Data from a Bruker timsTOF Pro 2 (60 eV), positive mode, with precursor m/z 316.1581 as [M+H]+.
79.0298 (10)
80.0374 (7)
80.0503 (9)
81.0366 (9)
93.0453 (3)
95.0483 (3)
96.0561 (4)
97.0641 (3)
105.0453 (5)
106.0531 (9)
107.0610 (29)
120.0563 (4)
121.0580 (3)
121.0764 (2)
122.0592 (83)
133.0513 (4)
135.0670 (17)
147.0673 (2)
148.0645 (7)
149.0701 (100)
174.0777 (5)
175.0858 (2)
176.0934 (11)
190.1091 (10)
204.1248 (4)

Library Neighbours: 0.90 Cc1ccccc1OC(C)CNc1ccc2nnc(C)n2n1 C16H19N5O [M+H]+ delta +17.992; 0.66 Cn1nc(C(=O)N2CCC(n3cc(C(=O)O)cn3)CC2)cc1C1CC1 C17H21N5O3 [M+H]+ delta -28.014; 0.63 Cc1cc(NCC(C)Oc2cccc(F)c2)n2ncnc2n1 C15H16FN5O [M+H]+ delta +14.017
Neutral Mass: 315.1495
Formula: C16H18FN5O
Fragments: 204.1248 C10H14N5+; 190.1091 C9H12N5+; 176.0934 C8H10N5+; 174.0777 C8H8N5+; 135.0670 C6H7N4+; 133.0513 C6H5N4+
Groups: benzene ring; aryl fluoride
Smiles: CCC(CNc1ccc2nnc(C)n2n1)Oc1ccccc1F
